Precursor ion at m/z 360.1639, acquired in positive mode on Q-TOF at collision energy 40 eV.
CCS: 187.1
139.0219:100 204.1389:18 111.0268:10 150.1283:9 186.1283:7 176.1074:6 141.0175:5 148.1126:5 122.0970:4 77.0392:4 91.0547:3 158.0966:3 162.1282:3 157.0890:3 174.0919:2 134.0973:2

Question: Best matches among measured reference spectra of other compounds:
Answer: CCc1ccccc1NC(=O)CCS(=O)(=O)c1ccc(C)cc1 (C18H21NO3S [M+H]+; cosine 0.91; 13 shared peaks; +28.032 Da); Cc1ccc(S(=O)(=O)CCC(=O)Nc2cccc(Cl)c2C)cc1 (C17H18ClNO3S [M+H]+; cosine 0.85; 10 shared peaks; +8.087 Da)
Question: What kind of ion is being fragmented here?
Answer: [M+H]+
Question: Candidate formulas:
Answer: C16H24F2N3O2P (-2.2 ppm), C20H25NO3S (+3.1 ppm), C13H30NO6PS (+9.7 ppm); 61 CHNOPSFCl formulas within 10 ppm
Question: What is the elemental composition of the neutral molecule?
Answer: C20H25NO3S
Question: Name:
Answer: N-(2,6-diethylphenyl)-3-(4-methylbenzenesulfonyl)propanamide
Question: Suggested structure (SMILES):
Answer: CCc1cccc(CC)c1NC(=O)CCS(=O)(=O)c1ccc(C)cc1
